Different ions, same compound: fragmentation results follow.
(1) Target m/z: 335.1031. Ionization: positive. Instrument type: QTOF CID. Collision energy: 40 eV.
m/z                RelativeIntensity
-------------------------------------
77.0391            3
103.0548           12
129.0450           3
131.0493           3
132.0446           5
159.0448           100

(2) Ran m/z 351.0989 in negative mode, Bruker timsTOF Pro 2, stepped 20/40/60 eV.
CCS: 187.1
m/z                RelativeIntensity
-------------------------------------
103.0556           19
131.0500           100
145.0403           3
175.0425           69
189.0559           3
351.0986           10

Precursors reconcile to 352.1064 from 335.1031 as [M+H-H2O]+; 352.1062 from 351.0989 as [M-H]-.
Composition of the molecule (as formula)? C19H16N2O5
Determine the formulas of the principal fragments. from the [M+H-H2O]+ precursor, 159.0448 C10H7O2+; 132.0446 C8H6NO+; 131.0493 C9H7O+; 103.0548 C8H7+
Proposed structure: c12ccccc1oc(C(=O)OCC(=O)Nc1ccccc1C(N)=O)c2C
